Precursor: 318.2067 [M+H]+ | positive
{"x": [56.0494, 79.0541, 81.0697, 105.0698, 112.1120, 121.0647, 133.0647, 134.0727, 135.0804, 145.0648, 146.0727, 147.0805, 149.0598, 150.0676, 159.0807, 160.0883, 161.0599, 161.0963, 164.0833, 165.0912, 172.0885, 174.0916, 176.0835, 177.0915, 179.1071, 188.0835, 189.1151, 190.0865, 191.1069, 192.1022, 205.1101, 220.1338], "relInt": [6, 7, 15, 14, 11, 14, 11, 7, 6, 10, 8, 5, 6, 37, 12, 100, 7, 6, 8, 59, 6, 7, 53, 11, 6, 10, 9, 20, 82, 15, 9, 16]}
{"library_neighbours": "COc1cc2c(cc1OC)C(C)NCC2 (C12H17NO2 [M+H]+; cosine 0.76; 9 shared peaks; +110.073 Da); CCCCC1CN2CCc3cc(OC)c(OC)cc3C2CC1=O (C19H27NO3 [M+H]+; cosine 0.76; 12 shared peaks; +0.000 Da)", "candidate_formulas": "C19H27NO3 (+1.0 ppm), C12H27N7OS (-1.1 ppm), C16H28FNO4 (-2.6 ppm), C14H28ClN5O (+3.7 ppm), C13H28N5O2P (+4.3 ppm); 7 CHNOPSFCl formulas within 5 ppm", "formula": "C19H27NO3", "smiles": "COc1cc2c(cc1OC)C1CC(=O)C(CC(C)C)CN1CC2", "instrument": "Orbitrap ID-X", "collision_energy": "NCE 60%"}
